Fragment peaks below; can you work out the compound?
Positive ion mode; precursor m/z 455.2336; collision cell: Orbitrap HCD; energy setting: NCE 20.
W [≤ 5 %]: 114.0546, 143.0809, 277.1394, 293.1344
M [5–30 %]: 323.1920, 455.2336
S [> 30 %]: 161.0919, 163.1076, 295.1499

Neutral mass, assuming [M+H]+: 455.2336 - 1.0073 = 454.2263 Da.
Accurate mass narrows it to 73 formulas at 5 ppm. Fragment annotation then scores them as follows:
C16H29F3N8O4 -0.1 ppm, 100%
C26H31FN2O4 -1.0 ppm, 100%
C17H34N4O10 -2.6 ppm, 100%
Candidate C17H34N4O10 preferred (-2.6 ppm, RDBE 3); candidates such as C16H29F3N8O4 achieve the same coverage only with more heteroatom kinds.
Sub-formulas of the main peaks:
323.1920 C12H27N4O6+, loss of an anhydropentose (C5H8O4)
295.1499 C11H23N2O7+, loss of C6H12N2O3
293.1344 C11H21N2O7+, loss of C6H14N2O3
163.1076 C6H15N2O3+, loss of C11H20N2O7
161.0919 C6H13N2O3+, loss of C11H22N2O7
Likely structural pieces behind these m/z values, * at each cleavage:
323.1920 *OC1C(O)C(N)CC(N)C1OC1OC(CN)C(O)C(O)C1N
295.1499 *OC1C(N)CC(N)C(O)C1OC1OC(CO)C(O)C1O
293.1344 *OC1C(N)CC(N)C(O)C1OC1OC(CO)C(O)C1O
163.1076 *C1OC(CN)C(O)C(O)C1N
The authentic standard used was ribostamycin, C17H34N4O10, SMILES NCC1OC(OC2C(N)CC(N)C(O)C2OC2OC(CO)C(O)C2O)C(N)C(O)C1O.
Natural-product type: Carbohydrates > Polyols > Amino cyclitols
Natural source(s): Streptomyces ribosidificus, Streptomyces fradiae
